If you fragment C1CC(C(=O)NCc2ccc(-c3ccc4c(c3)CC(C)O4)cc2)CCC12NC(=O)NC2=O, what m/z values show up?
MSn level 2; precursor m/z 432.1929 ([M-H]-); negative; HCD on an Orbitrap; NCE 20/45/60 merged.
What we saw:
mz[41.9981]=48 mz[61.9878]=10 mz[95.0133]=7 mz[139.0030]=12 mz[149.0715]=6 mz[167.0817]=7 mz[193.0606]=6 mz[432.1930]=100
